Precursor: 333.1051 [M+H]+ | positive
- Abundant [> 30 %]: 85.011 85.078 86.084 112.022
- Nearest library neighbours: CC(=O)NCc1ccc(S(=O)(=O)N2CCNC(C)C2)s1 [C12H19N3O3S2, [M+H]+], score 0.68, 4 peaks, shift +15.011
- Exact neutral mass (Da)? 332.0977
- From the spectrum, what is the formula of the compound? C12H20N4O3S2
- Moieties: sulfonamide, urea, piperazine, thiazole
- Chemical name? 4-(ethanesulfonyl)-N-[(4-methyl-1,3-thiazol-2-yl)methyl]piperazine-1-carboxamide
- Tentative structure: CCS(=O)(=O)N1CCN(C(=O)NCc2nc(C)cs2)CC1
- Instrument: Bruker timsTOF Pro 2
- Energy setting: 60 eV
- CCS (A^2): 163.9
